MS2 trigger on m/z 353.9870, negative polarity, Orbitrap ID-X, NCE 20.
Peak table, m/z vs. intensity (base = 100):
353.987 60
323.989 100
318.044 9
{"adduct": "[M-H]-", "neutral_mass": "354.9956", "formula": "C16H10BrN3O2", "smiles": "O=Nc1c(-c2c(O)[nH]c3cc(Br)ccc23)[nH]c2ccccc12"}
